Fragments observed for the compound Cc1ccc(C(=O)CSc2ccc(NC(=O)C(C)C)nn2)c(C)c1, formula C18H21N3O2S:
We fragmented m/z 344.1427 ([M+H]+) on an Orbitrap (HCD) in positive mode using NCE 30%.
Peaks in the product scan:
large [over 30%]: 168.0226,238.0645,274.1011,344.1423
medium [5 to 30%]: 133.0647,140.0277,147.0804,210.0696
